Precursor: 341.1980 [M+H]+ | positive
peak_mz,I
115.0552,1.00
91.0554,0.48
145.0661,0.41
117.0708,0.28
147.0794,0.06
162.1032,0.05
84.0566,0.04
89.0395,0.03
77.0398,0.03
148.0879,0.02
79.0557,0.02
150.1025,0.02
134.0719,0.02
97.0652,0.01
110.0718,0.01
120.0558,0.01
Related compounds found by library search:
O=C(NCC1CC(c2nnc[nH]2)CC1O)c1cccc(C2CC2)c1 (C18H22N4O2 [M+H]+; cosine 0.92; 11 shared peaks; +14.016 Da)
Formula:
C19H24N4O2
Top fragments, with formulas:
147.0794 C10H11O+; 145.0661 C10H9O+; 117.0708 C9H9+; 115.0552 C9H7+; 91.0554 C7H7+
Diagnostic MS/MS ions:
91.0554 = benzyl/tropylium; 77.0398 = phenyl
Structure, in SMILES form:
Cn1cnnc1C1CC(O)C(CNC(=O)c2cccc(C3CC3)c2)C1
Instrument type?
Bruker timsTOF Pro 2
CE:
60 eV
Collision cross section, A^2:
188.7
